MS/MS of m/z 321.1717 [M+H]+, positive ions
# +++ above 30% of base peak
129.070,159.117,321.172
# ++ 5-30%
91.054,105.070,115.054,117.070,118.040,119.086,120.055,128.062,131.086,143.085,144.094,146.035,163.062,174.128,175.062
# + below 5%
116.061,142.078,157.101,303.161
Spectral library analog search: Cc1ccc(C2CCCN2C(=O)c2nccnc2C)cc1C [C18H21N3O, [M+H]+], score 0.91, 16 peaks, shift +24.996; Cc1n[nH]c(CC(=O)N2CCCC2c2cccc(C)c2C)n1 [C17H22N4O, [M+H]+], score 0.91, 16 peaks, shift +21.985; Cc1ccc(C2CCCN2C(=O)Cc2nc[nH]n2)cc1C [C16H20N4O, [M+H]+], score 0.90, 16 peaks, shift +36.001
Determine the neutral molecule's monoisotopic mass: 320.1637
Possible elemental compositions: C11H22ClFN8 (+1.3 ppm), C19H20N4O (+2.2 ppm), C8H23ClF2N8O (-2.2 ppm), C9H18F2N10O (+3.5 ppm), C19H28S2 (+3.7 ppm); 30 CHNOPSFCl formulas within 10 ppm
Formula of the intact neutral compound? C19H20N4O
Peak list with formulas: 159.117 C12H15+, 144.094 C11H12+, 131.086 C10H11+, 129.070 C10H9+, 118.040 C6H4N3+
Which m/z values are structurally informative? 91.054 = benzyl/tropylium
Present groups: amide; benzene ring; pyrrolidine; imidazole
Which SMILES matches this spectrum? Cc1cc(C)cc(C2CCCN2C(=O)c2nccn3ccnc23)c1
Which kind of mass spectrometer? Bruker timsTOF Pro 2
Which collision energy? 20/40/60 eV combined
Collision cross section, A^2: 174.8
